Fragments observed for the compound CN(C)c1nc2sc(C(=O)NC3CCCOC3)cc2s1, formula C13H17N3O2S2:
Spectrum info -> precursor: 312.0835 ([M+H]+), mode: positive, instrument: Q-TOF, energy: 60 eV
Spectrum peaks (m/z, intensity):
68.9799 <4>
72.9985 <4>
88.0219 <100>
93.9749 <2>
95.0610 <3>
95.9906 <3>
100.9517 <4>
112.0218 <5>
112.9517 <19>
139.0327 <17>
139.9629 <4>
149.0173 <3>
150.0243 <3>
153.9772 <2>
167.9815 <3>
183.0051 <77>
210.9997 <17>
Ion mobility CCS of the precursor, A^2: 170.2
